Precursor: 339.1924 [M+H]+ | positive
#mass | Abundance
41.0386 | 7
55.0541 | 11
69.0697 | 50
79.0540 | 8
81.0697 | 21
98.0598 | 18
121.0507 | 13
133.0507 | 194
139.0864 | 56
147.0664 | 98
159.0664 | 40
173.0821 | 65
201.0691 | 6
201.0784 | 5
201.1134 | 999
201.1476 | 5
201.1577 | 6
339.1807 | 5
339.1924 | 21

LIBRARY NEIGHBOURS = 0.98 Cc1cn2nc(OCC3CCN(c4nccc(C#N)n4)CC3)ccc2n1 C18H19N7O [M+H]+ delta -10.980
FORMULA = C18H22N6O
FRAGMENTS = 201.1134 C11H13N4+; 173.0821 C9H9N4+; 159.0664 C8H7N4+; 147.0664 C7H7N4+; 139.0864 C7H11N2O+; 133.0507 C6H5N4+; 69.0697 C5H9+
SMILES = Cc1nc(C)c(C)c(OCC2CCN(c3nccc(C#N)n3)CC2)n1
INSTRUMENT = Orbitrap ID-X
COLLISION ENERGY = merged NCE 15/20/60
